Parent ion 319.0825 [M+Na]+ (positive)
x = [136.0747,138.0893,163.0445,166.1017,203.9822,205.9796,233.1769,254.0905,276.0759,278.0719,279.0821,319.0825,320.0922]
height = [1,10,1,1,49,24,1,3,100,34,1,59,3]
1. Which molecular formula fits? C14H17ClN2O3
2. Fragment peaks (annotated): 276.0759 C13H16ClNNaO2+, 203.9822 C8H4ClNNaO2+, 138.0893 C6H13NNaO+
3. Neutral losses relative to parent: CHNO (isocyanic acid) to 276.0759
4. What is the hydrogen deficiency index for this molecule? 7
5. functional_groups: methoxy, urea, benzene ring, aryl chloride
6. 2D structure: Clc1cccc2c1OC1(C)CC2NC(=O)N1CCOC
7. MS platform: Bruker timsTOF Pro 2
8. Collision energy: 20 eV
9. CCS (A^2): 171.9
